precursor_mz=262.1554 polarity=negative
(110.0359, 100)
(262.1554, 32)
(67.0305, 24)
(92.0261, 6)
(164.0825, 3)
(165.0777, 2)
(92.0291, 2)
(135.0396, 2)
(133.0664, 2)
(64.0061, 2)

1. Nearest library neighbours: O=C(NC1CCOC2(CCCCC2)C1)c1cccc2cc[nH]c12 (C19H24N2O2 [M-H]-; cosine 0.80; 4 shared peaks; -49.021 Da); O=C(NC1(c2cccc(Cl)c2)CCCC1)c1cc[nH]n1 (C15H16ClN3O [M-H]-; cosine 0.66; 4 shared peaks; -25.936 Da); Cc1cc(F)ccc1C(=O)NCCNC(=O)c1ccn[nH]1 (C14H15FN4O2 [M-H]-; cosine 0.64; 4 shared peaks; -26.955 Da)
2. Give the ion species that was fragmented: [M-H]-
3. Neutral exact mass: 263.1634
4. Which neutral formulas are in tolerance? C14H21N3O2 (-2.7 ppm), C7H18FN9O (+3.2 ppm), C11H22FN3O3 (-7.0 ppm), C10H17N9 (+7.5 ppm), C12H26NO3P (-8.9 ppm); 9 CHNOPSFCl formulas within 10 ppm
5. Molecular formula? C14H21N3O2
6. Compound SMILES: O=C(NCC1CCC2(CCCCC2)O1)c1cc[nH]n1
7. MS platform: Bruker timsTOF Pro 2
8. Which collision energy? 40 eV
9. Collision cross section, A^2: 167.6
